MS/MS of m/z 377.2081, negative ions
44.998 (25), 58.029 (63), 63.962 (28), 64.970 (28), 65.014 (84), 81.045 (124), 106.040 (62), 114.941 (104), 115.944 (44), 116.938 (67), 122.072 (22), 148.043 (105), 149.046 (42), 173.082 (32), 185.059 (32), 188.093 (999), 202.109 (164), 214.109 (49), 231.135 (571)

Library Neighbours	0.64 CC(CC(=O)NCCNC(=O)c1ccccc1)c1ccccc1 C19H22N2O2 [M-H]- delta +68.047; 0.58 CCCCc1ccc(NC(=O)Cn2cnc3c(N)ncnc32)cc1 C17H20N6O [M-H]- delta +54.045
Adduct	[M-H]-
Neutral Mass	378.2168
Formula	C21H26N6O
Fragments	231.135 C11H15N6-; 202.109 C10H12N5-; 188.093 C9H10N5-
Groups	amide; benzene ring; imidazole; pyrimidine
Smiles	Cc1nc(NCCNC(=O)CCCc2ccccc2)cc(-n2ccnc2C)n1
Instrument	Orbitrap ID-X
Collision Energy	NCE 60%
